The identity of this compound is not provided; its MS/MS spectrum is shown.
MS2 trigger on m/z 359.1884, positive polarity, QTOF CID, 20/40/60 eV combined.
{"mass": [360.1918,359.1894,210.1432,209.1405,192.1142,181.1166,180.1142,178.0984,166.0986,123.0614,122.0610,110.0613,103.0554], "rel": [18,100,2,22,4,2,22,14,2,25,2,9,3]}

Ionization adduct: [M+H]+
Anyone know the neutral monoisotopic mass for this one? 358.1805
Which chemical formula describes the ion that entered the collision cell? C19H24FN4O2+
Candidate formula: C19H23FN4O2
What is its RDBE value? 10
Annotation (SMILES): Cc1ccc(F)c(CC(=O)N2CCC(c3cc(O)nc(N(C)C)n3)C2)c1
